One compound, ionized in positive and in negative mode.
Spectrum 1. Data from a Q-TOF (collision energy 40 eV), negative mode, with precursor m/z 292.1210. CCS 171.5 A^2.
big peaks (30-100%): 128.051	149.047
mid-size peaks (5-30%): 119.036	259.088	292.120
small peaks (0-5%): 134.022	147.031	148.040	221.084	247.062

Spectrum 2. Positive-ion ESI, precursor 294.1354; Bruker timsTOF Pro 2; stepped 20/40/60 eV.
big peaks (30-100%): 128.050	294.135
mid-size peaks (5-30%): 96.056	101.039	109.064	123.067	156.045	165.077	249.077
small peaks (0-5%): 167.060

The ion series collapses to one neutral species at 293.1283 from 292.1210 as [M-H]-; 293.1281 from 294.1354 as [M+H]+.
{"formula": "C16H15N5O", "fragments": "from the [M+H]+ precursor, 249.077 C14H9N4O+, 165.077 C7H9N4O+, 156.045 C10H6NO+, 128.050 C9H6N+, 123.067 C5H7N4+", "smiles": "CN(C)c1ncncc1NC(=O)c1ccc2ncccc2c1", "name": "N-[4-(dimethylamino)pyrimidin-5-yl]quinoline-6-carboxamide"}
